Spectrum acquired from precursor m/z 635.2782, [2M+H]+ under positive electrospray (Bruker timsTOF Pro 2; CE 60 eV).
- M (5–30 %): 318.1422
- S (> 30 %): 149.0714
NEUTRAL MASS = 317.1340
FORMULA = C17H17F2N3O
PRECURSOR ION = C34H35F4N6O2+
NAME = 5,8-difluoro-2-{4H,5H,6H,7H-pyrazolo[1,5-a]pyridine-2-carbonyl}-1,2,3,4-tetrahydroisoquinoline
SMILES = O=C(c1cc2n(n1)CCCC2)N1CCc2c(F)ccc(F)c2C1
